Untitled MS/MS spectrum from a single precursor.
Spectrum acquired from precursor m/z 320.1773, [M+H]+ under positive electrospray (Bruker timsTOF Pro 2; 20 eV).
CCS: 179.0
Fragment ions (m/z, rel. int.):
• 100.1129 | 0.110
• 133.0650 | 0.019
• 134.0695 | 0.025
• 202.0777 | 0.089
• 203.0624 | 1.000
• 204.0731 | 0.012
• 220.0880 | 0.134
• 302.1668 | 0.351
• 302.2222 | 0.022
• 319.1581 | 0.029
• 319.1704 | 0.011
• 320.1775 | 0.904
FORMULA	C17H22FN3O2
SMILES	C(=O)(NC(CO)C(C)(C)C)c1nn(-c2ccc(F)cc2)cc1C
